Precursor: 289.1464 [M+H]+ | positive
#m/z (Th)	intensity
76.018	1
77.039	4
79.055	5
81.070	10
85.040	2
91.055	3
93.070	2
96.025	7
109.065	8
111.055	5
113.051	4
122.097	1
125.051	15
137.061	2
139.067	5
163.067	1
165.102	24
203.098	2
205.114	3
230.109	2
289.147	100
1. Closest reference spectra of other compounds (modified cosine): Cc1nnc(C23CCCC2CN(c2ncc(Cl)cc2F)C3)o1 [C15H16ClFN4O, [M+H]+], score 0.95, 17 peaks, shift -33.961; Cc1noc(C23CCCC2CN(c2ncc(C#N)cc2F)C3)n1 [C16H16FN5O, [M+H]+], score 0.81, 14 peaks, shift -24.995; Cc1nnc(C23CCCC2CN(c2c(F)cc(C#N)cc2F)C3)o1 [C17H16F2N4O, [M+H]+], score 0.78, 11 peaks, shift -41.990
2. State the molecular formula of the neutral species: C15H17FN4O
3. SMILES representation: Cc1nnc(C23CCCC2CN(c2ncccc2F)C3)o1
4. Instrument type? Bruker timsTOF Pro 2
5. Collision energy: 20/40/60 eV combined
6. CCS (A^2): 161.4
